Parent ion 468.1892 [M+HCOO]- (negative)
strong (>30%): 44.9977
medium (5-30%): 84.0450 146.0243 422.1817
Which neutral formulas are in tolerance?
C16H30ClF4N3O3 (-0.4 ppm), C22H25N5O4 (+0.8 ppm), C19H29ClF3N3O2 (+2.3 ppm), C12H31FN5O8P (+3.7 ppm), C12H23F6N9O (-4.7 ppm); 60 CHNOPSFCl formulas within 5 ppm
Write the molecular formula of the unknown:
C22H25N5O4
Fragment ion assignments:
422.1817 C22H24N5O4-; 146.0243 C8H4NO2-; 84.0450 C4H6NO-
Structure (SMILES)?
CN1C(=O)CC(CNC(=O)CCCN2C(=O)c3ccccc3C2=O)C1c1nccn1C
Instrument:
Orbitrap ID-X
Collision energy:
NCE 15
